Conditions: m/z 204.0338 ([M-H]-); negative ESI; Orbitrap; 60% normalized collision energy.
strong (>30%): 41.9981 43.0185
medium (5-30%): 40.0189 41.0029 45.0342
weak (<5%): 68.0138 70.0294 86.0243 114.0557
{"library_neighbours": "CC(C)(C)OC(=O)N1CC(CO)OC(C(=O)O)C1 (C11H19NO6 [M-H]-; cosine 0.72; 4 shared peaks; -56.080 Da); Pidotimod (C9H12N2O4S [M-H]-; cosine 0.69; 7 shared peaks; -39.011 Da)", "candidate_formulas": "C5H5F2N5O2 (-0.3 ppm), C7H11NO4S (+1.0 ppm), C10H8ClN3 (+2.0 ppm), C6H9FN3O2P (-2.8 ppm), C7H9ClFN3O (-3.6 ppm)", "formula": "C7H11NO4S", "class": "Organic acids and derivatives > Carboxylic acids and derivatives > Amino acids, peptides, and analogues", "smiles": "CCOC(=O)N1CSCC1C(=O)O", "name": "Telmesteine"}
